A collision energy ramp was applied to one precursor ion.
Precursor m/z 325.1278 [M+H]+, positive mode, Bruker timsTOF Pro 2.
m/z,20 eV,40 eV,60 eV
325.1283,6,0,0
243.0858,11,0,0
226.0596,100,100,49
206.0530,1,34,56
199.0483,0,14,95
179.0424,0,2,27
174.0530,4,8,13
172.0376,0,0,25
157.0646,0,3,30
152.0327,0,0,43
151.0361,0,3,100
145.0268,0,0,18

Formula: C15H15F3N4O
Smiles: O=C(CC1CC1)NC(c1cccc(C(F)(F)F)c1)c1nnc[nH]1
